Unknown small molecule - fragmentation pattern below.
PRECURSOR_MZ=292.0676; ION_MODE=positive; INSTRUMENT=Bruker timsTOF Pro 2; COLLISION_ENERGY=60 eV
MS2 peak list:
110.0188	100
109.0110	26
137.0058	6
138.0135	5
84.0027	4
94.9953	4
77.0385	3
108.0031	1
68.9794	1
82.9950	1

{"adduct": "[M+H]+", "neutral_mass": "291.0599", "formula": "C11H17NO4S2", "rdbe": "4", "groups": "amide, alcohol, thiophene", "smiles": "Cc1sc(C(=O)NCC(C)O)cc1CS(C)(=O)=O"}
